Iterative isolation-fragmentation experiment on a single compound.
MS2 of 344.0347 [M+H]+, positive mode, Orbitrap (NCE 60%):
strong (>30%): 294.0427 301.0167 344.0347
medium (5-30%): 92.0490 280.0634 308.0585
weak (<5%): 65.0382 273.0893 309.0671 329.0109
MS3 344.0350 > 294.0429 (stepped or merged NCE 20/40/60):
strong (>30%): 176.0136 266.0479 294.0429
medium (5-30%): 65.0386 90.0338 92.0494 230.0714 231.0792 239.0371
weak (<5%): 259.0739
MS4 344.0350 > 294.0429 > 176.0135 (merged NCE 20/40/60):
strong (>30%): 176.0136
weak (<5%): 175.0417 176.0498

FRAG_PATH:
C17H12Cl2N3O+ -(CH3Cl)-> C16H9ClN3O+
Formula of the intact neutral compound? C17H11Cl2N3O. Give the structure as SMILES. Cn1c(=O)c(-c2nc3ccccc3[nH]2)c(Cl)c2cc(Cl)ccc21.
